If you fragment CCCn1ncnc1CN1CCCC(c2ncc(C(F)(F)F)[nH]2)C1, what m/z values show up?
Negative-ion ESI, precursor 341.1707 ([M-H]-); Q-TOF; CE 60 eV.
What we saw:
abundant, over 30%: m/z 161.0332
less abundant, 5 to 30%: m/z 141.0258, 148.0257, 174.0405, 187.0489, 230.0895
low abundance, up to 5%: m/z 83.0618, 88.0004, 142.0356, 186.0293, 188.0567, 203.0785, 216.0751, 228.0754
CCS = 184.6
